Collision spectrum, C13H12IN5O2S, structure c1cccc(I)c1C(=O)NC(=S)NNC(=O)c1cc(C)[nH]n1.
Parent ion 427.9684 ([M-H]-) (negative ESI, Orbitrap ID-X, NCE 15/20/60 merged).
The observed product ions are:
57.975   15 = CNS-
81.045   7 = C4H5N2-
126.904   100 = I-
149.046   23
181.018   31 = C6H5N4OS-
270.937   7
393.980   2
